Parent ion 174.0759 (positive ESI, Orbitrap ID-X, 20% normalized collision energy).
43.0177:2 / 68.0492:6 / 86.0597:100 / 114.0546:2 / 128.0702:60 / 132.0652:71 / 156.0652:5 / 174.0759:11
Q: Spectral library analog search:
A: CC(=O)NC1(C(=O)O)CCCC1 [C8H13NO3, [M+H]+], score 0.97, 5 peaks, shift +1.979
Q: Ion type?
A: [M+H]+
Q: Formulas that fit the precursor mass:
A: C7H11NO4 (-1.1 ppm)
Q: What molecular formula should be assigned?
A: C7H11NO4
Q: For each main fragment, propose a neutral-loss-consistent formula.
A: 156.0652 C7H10NO3+, 132.0652 C5H10NO3+, 128.0702 C6H10NO2+, 86.0597 C4H8NO+, 68.0492 C4H6N+
Q: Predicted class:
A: Organic acids and derivatives > Carboxylic acids and derivatives > Amino acids, peptides, and analogues
Q: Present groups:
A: carboxylic acid, amide, alcohol, pyrrolidine
Q: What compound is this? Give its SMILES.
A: CC(=O)N1CC(O)CC1C(=O)O
